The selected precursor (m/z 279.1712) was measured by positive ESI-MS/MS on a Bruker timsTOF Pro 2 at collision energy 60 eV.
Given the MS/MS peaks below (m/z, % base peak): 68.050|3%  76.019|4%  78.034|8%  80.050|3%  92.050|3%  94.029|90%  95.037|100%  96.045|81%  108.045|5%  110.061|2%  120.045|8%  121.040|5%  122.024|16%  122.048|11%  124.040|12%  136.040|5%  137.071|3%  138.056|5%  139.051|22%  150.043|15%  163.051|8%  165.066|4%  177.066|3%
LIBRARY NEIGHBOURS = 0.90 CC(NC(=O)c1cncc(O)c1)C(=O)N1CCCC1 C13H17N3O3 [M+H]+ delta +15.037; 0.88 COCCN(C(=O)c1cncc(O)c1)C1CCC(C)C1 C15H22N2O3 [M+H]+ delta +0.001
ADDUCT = [M+H]+
FORMULA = C15H22N2O3
SMILES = c1ncc(C(=O)NC2CC(OC)C2(CC)CC)cc1O
